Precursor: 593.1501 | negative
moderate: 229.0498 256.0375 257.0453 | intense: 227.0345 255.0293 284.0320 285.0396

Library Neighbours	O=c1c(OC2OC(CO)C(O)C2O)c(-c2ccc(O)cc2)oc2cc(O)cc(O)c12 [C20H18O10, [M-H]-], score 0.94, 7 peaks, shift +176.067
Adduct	[M-H]-
Neutral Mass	594.1585
Candidate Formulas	C27H30O15 (-1.8 ppm), C15H27F5N6O13 (+2.9 ppm), C20H36ClFN4O9S2 (-3.8 ppm); 451 CHNOPSFCl formulas within 5 ppm
Formula	C27H30O15
Class	Flavonoids / Flavonoid glycosides
Np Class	Shikimates and Phenylpropanoids / Flavonoids / Flavonols
Groups	phenol; alcohol; glycoside; benzene ring
Smiles	CC1OC(OCC2OC(Oc3c(-c4ccc(O)cc4)oc4cc(O)cc(O)c4c3=O)C(O)C(O)C2O)C(O)C(O)C1O
Name	Nicotiflorin
Reported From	Ginkgo biloba, Camellia sinensis, Prunus avium, Morinda morindoides and 134 more
Instrument	Orbitrap ID-X
Collision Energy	NCE 60
